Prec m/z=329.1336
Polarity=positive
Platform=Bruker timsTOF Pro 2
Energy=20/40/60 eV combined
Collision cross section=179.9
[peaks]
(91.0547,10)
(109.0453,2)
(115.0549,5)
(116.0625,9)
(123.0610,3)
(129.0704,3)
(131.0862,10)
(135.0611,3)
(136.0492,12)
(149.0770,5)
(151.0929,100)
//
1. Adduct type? [M+H]+
2. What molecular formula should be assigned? C15H21FN2O3S
3. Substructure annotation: sulfone; urea; benzene ring; aryl fluoride
4. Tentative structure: Cc1cc(C(C)NC(=O)N2CCS(=O)(=O)CC2)cc(C)c1F
5. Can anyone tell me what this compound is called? N-[1-(4-fluoro-3,5-dimethylphenyl)ethyl]-1,1-dioxo-1lambda6-thiomorpholine-4-carboxamide
